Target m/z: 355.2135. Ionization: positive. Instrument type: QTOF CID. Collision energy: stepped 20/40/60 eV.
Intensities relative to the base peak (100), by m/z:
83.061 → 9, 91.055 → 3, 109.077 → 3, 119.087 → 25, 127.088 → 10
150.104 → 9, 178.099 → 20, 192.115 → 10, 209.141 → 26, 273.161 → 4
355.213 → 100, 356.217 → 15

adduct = [M+H]+
neutral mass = 354.2056
precursor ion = C20H27N4O2+
fragments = 273.161 C16H21N2O2+, 209.141 C10H17N4O+, 192.115 C10H14N3O+, 178.099 C9H12N3O+, 150.104 C8H12N3+, 127.088 C6H11N2O+, 119.087 C9H11+, 83.061 C4H7N2+
diagnostic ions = 91.055 = benzyl/tropylium
formula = C20H26N4O2
rdbe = 10
groups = amide, lactam, benzene ring, imidazole
smiles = Cc1ccc(C)c(CC(=O)NC2CCC(=O)N(C)C2c2cncn2C)c1
